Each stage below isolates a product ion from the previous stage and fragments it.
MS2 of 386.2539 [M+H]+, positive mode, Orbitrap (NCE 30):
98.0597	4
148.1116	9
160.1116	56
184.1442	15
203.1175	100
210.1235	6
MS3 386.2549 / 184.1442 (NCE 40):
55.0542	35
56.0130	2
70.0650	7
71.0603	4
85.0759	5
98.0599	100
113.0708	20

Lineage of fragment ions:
C21H32N5O2+, minus C12H14N2O gives C9H18N3O+
- Suggest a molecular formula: C21H31N5O2
- SMILES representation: C1CN(C(=O)NCc2ccccc2N2CCCC2)CCN1C(=O)N1CCCC1
